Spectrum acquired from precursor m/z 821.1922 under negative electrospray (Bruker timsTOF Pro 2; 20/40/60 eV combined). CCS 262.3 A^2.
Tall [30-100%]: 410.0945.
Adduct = [2M-H]-
Formula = C19H17N5O4S
Precursor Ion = C38H33N10O8S2-
